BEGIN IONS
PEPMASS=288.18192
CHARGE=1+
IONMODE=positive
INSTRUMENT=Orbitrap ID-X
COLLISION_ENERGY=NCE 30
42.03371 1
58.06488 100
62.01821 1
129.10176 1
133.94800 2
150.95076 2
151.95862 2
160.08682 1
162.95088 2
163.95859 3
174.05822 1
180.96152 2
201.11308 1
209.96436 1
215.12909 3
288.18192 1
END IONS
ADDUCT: [M+H]+
FORMULA: C15H21N5O
FRAGMENTS: 58.06488 C3H8N+
DIAGNOSTIC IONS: 58.06488 = dimethyliminium
RDBE: 8
SMILES: CN(C)CC(=O)N1CCN(c2cccc3[nH]cnc23)CC1
